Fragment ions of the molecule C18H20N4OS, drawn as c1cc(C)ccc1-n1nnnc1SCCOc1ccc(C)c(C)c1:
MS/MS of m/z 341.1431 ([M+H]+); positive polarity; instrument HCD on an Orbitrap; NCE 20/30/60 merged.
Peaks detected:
Abundant | 153.0367 163.0323 181.0682 191.0637
Less abundant | 44.9792 79.0539 91.0539 105.0696 109.0645 125.0416 131.0602 133.0758 149.0960 164.0401 165.0480 341.1427
